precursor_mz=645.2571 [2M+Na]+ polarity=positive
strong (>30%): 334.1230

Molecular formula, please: C16H19F2NO3. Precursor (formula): C32H38F4N2NaO6+. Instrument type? Bruker timsTOF Pro 2. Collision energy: 20/40/60 eV combined. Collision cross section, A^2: 260.8.
